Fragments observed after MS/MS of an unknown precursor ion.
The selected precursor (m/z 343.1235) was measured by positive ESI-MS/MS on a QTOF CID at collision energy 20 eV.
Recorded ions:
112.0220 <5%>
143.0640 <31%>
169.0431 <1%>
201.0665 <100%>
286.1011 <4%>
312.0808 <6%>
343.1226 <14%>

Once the [M+H]+ adduct is accounted for, M = 343.1235 - 1.0073 = 342.1162 Da.
Neutral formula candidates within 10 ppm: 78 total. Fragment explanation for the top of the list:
C14H19FN4O3S +0.1 ppm, 100%
C9H20ClFN8OS +2.6 ppm, 100%
C17H18N4O2S +3.4 ppm, 100%
C9H22N6O4S2 +5.3 ppm, 99%
C17H18N4O2S or C14H19FN4O3S? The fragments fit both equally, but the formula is C17H18N4O2S (+3.4 ppm, RDBE 11).
Product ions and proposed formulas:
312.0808 C16H14N3O2S+, loss of methylamine (CH5N)
201.0665 C11H9N2O2+, loss of C6H10N2S
143.0640 C6H11N2S+, loss of C11H8N2O2
112.0220 C5H6NS+, loss of C12H13N3O2
Everything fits COc1ccc(-c2n[nH]cc2C(=O)N(C)Cc2csc(C)n2)cc1, a C17H18N4O2S molecule.
